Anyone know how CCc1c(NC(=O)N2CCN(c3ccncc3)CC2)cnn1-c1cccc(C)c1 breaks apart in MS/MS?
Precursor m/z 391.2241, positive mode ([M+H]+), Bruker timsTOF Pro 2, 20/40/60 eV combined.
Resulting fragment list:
```text
productMz 93.058 rel 3
productMz 107.061 rel 3
productMz 121.076 rel 10
productMz 164.119 rel 62
productMz 213.091 rel 3
productMz 228.114 rel 22
productMz 391.226 rel 100
```
Collision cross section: 201.2
